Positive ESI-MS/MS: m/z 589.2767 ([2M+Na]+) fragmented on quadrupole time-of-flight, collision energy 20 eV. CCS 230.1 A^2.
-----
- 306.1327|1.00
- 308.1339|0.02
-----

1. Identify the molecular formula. C15H17N5O
2. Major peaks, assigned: 306.1327 C15H17N5NaO+
3. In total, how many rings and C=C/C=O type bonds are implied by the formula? 10
